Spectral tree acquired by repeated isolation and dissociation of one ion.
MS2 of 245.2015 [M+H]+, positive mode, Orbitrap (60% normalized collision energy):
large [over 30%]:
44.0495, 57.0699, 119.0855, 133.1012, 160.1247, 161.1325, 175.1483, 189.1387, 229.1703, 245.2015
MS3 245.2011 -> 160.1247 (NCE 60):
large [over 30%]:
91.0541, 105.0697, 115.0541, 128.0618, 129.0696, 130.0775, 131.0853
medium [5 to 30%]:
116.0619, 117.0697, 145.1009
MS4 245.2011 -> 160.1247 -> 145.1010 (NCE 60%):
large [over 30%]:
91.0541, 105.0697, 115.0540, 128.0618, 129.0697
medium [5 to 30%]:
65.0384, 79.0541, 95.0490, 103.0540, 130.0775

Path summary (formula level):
C16H25N2+ -(C4H9N2)-> C12H16+ -(CH3)-> C11H13+
{"formula": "C16H24N2", "class": "Benzenoids > Benzene and substituted derivatives > Phenylpropanes", "smiles": "c1(C)cc(C(C)(C)C)cc(C)c1CC1=NCCN1", "name": "xylometazoline"}
